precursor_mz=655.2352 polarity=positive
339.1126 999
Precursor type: [2M+Na]+. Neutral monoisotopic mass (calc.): 316.1223. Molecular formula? C17H17FN2O3. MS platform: Bruker timsTOF Pro 2. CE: 40 eV. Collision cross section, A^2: 246.8.
